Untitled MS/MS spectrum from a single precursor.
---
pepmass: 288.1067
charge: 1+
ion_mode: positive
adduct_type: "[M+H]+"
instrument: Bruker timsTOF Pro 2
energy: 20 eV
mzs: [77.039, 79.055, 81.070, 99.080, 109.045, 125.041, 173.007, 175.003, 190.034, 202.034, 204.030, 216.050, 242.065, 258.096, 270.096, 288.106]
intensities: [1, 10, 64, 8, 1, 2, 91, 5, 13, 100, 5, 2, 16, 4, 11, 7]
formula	C13H18FNO3S
groups	sulfonamide, benzene ring, aryl fluoride
smiles	Cc1ccc(S(=O)(=O)NCCC2CCCO2)c(F)c1
